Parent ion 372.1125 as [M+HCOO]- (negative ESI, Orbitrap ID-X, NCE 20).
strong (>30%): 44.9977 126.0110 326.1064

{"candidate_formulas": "C18H18ClN3O (+1.4 ppm), C15H19ClFN3O2 (-2.1 ppm), C10H22ClN5O3S (+3.4 ppm), C16H14FN5O2 (+3.5 ppm); 24 CHNOPSFCl formulas within 5 ppm", "formula": "C18H18ClN3O", "smiles": "Cc1cc2cc(CNC(=O)Nc3ccc(Cl)cc3)ccc2n1C"}
